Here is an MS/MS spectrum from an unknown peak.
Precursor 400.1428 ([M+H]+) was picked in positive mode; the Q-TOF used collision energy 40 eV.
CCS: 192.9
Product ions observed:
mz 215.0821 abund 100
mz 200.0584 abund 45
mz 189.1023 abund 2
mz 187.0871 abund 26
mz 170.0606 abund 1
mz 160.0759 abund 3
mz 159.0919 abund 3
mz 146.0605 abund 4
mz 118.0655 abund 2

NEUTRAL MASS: 399.1350
FORMULA: C21H22ClN3O3
GROUPS: amide; methoxy; benzene ring; pyrazole; aryl chloride
NAME: N-[2-(2-chlorophenyl)-2-methoxyethyl]-3-(2-methoxyphenyl)-1-methyl-1H-pyrazole-4-carboxamide
SMILES: COc1ccccc1-c1nn(C)cc1C(=O)NCC(OC)c1ccccc1Cl
